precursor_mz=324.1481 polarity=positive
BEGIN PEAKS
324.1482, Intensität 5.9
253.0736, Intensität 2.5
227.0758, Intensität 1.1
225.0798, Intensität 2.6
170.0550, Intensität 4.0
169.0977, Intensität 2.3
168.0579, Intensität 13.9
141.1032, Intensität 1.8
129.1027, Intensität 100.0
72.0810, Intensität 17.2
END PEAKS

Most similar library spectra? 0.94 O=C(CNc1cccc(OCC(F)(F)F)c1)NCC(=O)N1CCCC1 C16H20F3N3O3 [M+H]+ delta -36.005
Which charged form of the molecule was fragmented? [M+H]+
Determine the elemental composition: C16H22ClN3O2
Structure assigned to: 2-[(3-chloro-4-ethylphenyl)amino]-N-[2-oxo-2-(pyrrolidin-1-yl)ethyl]acetamide
Output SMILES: c1(NCC(=O)NCC(=O)N2CCCC2)ccc(CC)c(Cl)c1
Which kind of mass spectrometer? Bruker timsTOF Pro 2
Energy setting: 20 eV
CCS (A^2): 180.3
